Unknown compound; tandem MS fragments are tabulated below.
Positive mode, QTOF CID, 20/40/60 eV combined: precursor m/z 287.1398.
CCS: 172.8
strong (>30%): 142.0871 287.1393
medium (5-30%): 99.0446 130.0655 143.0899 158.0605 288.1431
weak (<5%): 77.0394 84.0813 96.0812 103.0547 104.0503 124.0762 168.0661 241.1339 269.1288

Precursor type [M+H]+; M(neutral) = 287.1398 - 1.0073 = 286.1325 Da.
The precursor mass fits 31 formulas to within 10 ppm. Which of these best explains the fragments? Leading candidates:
C7H20FN6O3P +2.3 ppm, 89%
C16H18N2O3 +2.7 ppm, 93%
C9H15FN8O2 +8.1 ppm, 92%
Highest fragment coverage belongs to C16H18N2O3, which deviates by +2.7 ppm and has RDBE 9.
Product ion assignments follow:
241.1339 C15H17N2O+, loss of formic acid (or H2O + CO) (CH2O2)
158.0605 C10H8NO+, loss of C6H11NO2
142.0871 C7H12NO2+, loss of C9H7NO
130.0655 C9H8N+, loss of C7H11NO3
99.0446 C5H7O2+, loss of C11H12N2O
Annotation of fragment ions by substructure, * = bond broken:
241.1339 *C1CCCN(Cc2cc(-c3ccccc3)no2)C1
158.0605 *Cc1cc(-c2ccccc2)no1
142.0871 *CN1CCCC(C(=O)O)C1
It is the C16H18N2O3 compound drawn as O=C(O)C1CCCN(Cc2cc(-c3ccccc3)no2)C1.
